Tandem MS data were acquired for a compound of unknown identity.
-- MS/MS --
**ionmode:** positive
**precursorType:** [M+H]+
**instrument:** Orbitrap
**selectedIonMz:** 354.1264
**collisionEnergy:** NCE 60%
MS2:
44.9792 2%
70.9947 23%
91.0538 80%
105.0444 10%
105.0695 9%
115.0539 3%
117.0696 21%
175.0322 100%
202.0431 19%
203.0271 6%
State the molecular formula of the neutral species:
C19H19N3O2S
Which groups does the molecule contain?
amide; alcohol; benzene ring; pyridine; thiazole
Structure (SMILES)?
O=C(Cc1csc(-c2ccccn2)n1)NC(CO)Cc1ccccc1
